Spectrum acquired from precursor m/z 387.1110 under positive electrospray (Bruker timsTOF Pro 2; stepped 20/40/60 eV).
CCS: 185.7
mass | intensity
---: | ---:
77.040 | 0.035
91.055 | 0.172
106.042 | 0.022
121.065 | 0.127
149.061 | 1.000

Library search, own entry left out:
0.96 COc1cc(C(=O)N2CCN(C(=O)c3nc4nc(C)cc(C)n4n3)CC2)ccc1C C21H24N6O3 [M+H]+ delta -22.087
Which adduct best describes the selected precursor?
[M+H]+
What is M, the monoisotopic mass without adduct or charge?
386.1024
Possible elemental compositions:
C19H19N2O5P (+1.5 ppm), C16H17F3N4O2S (+3.3 ppm), C14H25F2N2O2PS2 (-6.7 ppm); 169 CHNOPSFCl formulas within 10 ppm
Top-ranked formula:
C16H17F3N4O2S
Which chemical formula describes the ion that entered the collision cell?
C16H18F3N4O2S+
Best-matching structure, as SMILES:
COc1cc(C(=O)N2CCN(c3nnc(C(F)(F)F)s3)CC2)ccc1C
